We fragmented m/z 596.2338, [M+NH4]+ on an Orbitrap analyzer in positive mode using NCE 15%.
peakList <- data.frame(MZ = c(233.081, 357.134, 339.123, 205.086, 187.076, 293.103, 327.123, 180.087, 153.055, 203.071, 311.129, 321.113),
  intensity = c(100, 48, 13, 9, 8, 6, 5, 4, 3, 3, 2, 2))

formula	C28H34O13
groups	ester, phenol, alcohol, methoxy, glycoside, benzene ring
name	8-Hydroxypinoresinol-acetat
smiles	COc1cc(C2OCC3(OC(C)=O)C(c4ccc(OC5OC(CO)C(O)C(O)C5O)c(OC)c4)OCC23)ccc1O
reported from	Olea europaea
